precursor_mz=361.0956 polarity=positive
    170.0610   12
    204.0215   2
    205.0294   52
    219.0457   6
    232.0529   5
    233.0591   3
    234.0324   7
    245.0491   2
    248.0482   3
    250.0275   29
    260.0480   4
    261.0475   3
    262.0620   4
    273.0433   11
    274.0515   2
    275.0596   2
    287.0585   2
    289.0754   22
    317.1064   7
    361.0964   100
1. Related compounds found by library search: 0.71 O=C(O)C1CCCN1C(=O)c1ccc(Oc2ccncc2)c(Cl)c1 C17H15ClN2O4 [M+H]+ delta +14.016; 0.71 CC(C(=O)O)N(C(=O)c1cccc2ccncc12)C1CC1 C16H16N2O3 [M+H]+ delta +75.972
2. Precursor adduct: [M+H]+
3. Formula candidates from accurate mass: C11H14ClF5N6 (-1.5 ppm), C18H17ClN2O4 (+1.8 ppm), C16H22ClFN2S2 (-3.8 ppm), C15H14FN6O2P (-4.6 ppm), C10H14FN8O4P (+6.5 ppm); 122 CHNOPSFCl formulas within 10 ppm
4. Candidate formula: C18H17ClN2O4
5. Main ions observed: 289.0754 C15H14ClN2O2+, 273.0433 C14H10ClN2O2+, 250.0275 C12H9ClNO3+, 234.0324 C12H9ClNO2+, 170.0610 C11H8NO+
6. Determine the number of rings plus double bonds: 11
7. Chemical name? 2-{1-[3-chloro-4-(pyridin-4-yloxy)phenyl]-N-cyclopropylformamido}propanoic acid
8. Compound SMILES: CC(C(=O)O)N(C(=O)c1ccc(Oc2ccncc2)c(Cl)c1)C1CC1
9. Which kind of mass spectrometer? Bruker timsTOF Pro 2
10. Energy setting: stepped 20/40/60 eV
11. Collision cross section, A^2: 188.8
